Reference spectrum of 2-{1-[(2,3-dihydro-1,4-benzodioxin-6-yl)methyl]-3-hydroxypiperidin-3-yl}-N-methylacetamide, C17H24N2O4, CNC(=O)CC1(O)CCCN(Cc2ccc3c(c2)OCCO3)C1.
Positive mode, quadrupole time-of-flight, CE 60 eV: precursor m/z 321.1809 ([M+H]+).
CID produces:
**ABUNDANT, over 30%** 77.0393 [C6H5+] 123.0450 [C7H7O2+] 149.0606 [C9H9O2+]
**LESS ABUNDANT, 5 to 30%** 91.0548 [C7H7+] 93.0707 [C7H9+] 103.0550 [C8H7+] 105.0342 [C7H5O+] 121.0659 [C8H9O+] 131.0502 [C9H7O+]
